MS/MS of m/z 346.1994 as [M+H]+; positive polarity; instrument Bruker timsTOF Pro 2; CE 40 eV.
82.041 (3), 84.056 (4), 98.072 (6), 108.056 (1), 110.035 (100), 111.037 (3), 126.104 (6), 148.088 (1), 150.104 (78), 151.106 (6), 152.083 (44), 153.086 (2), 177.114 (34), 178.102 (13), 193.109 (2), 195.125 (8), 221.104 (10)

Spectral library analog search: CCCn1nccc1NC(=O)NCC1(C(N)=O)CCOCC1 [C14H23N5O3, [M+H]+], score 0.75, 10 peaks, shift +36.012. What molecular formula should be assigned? C16H23N7O2. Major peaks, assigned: 152.083 C7H10N3O+; 150.104 C8H12N3+; 110.035 C4H4N3O+. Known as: 1-[1-(1-methyl-1H-pyrazol-3-yl)-2-oxopiperidin-3-yl]-3-[1-(propan-2-yl)-1H-pyrazol-3-yl]urea. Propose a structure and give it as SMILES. CC(C)n1ccc(NC(=O)NC2CCCN(c3ccn(C)n3)C2=O)n1.
